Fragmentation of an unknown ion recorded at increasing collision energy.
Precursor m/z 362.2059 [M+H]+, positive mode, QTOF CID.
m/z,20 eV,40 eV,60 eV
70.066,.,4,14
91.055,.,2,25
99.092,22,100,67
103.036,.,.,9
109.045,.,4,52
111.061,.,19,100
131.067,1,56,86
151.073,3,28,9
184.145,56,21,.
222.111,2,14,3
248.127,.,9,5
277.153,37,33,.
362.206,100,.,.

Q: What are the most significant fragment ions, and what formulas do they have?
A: 277.153 C13H20F3N2O+, 222.111 C10H15F3NO+, 184.145 C9H18N3O+, 151.073 C7H10F3+, 131.067 C7H9F2+, 109.045 C7H6F+, 99.092 C5H11N2+, 70.066 C4H8N+
Q: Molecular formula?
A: C17H26F3N3O2
Q: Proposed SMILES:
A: C=CCNC(=O)CN1CCN(C(=O)C2CCCC(C(F)(F)F)C2)CC1
Q: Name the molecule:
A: N-(prop-2-en-1-yl)-2-{4-[3-(trifluoromethyl)cyclohexanecarbonyl]piperazin-1-yl}acetamide
